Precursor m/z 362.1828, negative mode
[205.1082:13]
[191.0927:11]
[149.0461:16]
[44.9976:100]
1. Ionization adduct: [M+HCOO]-
2. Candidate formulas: C16H31NOS2 (-0.3 ppm), C11H24ClN9 (+0.9 ppm), C16H23N5O2 (-1.8 ppm), C11H23F4N5O (+2.3 ppm); 8 CHNOPSFCl formulas within 5 ppm
3. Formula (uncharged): C16H23N5O2
4. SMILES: CC(C)(C)n1ncc2c(=O)n(CC(=O)NC3CCCC3)cnc21
5. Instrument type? Orbitrap ID-X
6. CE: NCE 60%
